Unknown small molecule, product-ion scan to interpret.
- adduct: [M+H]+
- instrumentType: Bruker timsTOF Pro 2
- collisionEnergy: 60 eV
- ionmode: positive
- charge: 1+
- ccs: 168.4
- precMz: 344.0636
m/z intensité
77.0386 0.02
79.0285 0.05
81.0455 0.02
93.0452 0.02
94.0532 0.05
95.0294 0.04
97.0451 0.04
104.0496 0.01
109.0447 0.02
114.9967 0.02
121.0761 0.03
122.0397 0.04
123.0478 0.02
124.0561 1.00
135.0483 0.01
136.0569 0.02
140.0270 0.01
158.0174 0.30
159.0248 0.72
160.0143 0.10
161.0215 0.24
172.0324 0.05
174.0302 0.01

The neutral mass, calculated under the [M+H]+ assumption, is 344.0636 - 1.0073 = 343.0563 Da.
Taking C14H15ClFN3O2S from the 102 candidates at 10 ppm (+1.7 ppm error, RDBE 8).
My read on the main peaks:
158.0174 C7H6ClFN+, loss of C7H10N2O2S
124.0561 C7H7FN+, loss of C7H9ClN2O2S
122.0397 C7H5FN+, loss of C7H11ClN2O2S
95.0294 C6H4F+, loss of C8H12ClN3O2S
79.0285 C4H3N2+, loss of C10H13ClFNO2S
Matched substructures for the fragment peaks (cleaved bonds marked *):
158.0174 *Nc1c(C)cc(F)cc1Cl
124.0561 *Nc1c(*)cc(F)cc1C
122.0397 *Nc1c(*)cc(F)cc1C
Assigned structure Cc1cc(F)cc(Cl)c1NS(=O)(=O)c1ccnn1C1CCC1; molecular formula C14H15ClFN3O2S.
